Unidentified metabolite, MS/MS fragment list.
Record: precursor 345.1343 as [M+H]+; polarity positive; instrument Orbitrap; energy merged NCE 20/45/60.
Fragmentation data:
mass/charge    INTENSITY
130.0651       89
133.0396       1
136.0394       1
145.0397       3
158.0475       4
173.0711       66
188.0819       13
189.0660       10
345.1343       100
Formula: C20H16N4O2
Groups: benzene ring, indole
Smiles: CCc1nc2cc(-c3noc(Cc4c[nH]c5ccccc45)n3)ccc2o1
Name: 2-ETHYL-5-{5-[(1H-INDOL-3-YL)METHYL]-1,2,4-OXADIAZOL-3-YL}-1,3-BENZOXAZOLE
